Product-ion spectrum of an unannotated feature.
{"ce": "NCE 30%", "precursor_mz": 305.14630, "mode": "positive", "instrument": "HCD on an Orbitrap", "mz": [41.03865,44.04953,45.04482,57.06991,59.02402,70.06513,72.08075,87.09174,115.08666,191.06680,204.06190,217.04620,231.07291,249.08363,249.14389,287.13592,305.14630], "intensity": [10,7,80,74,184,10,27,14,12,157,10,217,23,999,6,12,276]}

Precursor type [M+H]+; M(neutral) = 305.14630 - 1.0073 = 304.1390 Da.
Of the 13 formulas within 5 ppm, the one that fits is C17H18F2N2O (+1.0 ppm, RDBE 9).
Diagnostic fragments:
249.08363 C13H11F2N2O+, loss of butene (C4H8)
217.04620 C13H7F2O+, loss of C4H12N2
191.06680 C12H9F2+, loss of C5H10N2O
59.02402 CH3N2O+, loss of C16H16F2
57.06991 C4H9+, loss of C13H10F2N2O; butyl cation
45.04482 CH5N2+, loss of C16H14F2O
Final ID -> CCCCNNC(=O)c1ccc(-c2cccc(F)c2F)cc1 | C17H18F2N2O
